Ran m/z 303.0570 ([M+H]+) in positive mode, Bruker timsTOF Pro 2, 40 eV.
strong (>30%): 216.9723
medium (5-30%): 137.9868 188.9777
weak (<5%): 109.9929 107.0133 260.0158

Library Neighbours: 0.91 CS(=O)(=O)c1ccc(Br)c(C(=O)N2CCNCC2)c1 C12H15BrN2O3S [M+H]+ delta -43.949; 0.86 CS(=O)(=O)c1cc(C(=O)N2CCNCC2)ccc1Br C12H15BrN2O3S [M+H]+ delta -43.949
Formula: C12H15ClN2O3S
Smiles: CS(=O)(=O)c1ccc(Cl)c(C(=O)N2CCNCC2)c1
Name: 1-(2-chloro-5-methanesulfonylbenzoyl)piperazine
